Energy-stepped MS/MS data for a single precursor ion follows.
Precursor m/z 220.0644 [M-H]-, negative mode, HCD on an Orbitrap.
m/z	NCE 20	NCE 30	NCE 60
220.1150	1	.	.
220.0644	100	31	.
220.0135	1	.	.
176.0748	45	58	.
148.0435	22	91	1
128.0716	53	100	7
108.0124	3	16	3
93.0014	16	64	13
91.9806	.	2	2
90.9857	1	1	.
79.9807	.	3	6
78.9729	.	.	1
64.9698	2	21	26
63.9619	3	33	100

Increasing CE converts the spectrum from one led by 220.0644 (C8H14NO4S-) to one led by 63.9619 (O2S-).
formula	C8H15NO4S
smiles	CCS(=O)(=O)N1CCC(C(=O)O)CC1
